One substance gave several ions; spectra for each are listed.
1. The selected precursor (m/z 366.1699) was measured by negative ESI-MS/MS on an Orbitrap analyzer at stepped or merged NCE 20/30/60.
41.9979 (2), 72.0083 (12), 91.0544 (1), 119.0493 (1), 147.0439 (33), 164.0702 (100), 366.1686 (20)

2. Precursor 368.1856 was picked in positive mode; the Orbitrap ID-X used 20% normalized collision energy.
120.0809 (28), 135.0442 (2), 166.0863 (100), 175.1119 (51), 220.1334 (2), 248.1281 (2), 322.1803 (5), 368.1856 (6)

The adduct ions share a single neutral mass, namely 367.1772 from 366.1699 as [M-H]-, 367.1783 from 368.1856 as [M+H]+.
Composition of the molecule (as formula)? C22H25NO4. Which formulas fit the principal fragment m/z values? from the [M+H]+ precursor, 322.1803 C21H24NO2+; 175.1119 C12H15O+; 166.0863 C9H12NO2+; 120.0809 C8H10N+. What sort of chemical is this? Organic acids and derivatives > Carboxylic acids and derivatives. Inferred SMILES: CC1(C)CCc2cc(CC(=O)NC(Cc3ccccc3)C(=O)O)ccc2O1.
